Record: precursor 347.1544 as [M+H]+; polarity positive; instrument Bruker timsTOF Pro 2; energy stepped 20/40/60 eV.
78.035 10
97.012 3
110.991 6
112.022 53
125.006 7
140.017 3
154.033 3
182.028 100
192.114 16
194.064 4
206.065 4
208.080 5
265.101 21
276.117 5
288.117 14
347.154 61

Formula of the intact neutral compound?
C17H22N4O2S
Resolved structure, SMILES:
CC(=O)NCc1ccc(C(=O)N2CCCC(n3cc(C)cn3)C2)s1
Name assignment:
N-({5-[3-(4-methyl-1H-pyrazol-1-yl)piperidine-1-carbonyl]thiophen-2-yl}methyl)acetamide
